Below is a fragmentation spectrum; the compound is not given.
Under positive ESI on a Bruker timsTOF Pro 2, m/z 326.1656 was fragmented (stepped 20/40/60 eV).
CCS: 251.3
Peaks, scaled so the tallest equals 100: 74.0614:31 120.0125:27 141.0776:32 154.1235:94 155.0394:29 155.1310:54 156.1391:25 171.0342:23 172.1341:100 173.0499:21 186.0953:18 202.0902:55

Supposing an [M+H]+ ion, M works out to 326.1656 - 1.0073 = 325.1583 Da.
Accurate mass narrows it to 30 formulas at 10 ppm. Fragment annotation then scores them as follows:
C12H28N3O3PS -1.8 ppm, 89%
C14H23N5O2S +3.3 ppm, 94%
C12H25FN3O4P +5.1 ppm, 90%
Scoring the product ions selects C14H23N5O2S (mass error +3.3 ppm, RDBE 6).
Key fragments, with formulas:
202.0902 C9H16NO2S+, loss of C5H8N4
155.0394 C5H7N4S+, loss of C9H17NO2
154.1235 C9H16NO+, loss of C5H8N4OS
120.0125 C3H6NO2S+, loss of C11H18N4
74.0614 C3H8NO+, loss of C11H16N4OS
Matched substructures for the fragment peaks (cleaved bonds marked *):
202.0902 *S(=O)C(C)C(=O)NC1CCCCC1
154.1235 *C(C)C(=O)NC1CCCCC1
120.0125 *NC(=O)C(C)S(*)=O
74.0614 *NC(=O)C(*)C
These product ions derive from CC(C(=O)NC1CCCCC1)S(=O)Cc1nnnn1C1CC1, molecular formula C14H23N5O2S.
